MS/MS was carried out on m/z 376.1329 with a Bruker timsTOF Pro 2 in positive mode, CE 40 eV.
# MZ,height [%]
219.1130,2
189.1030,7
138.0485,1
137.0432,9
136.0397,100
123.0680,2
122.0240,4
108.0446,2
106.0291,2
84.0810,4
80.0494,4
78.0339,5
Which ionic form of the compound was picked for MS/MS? [M+H]+. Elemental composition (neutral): C18H21N3O4S. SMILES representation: c1ccccc1NS(=O)(=O)C1CCCN(C(=O)c2cccnc2OC)C1.
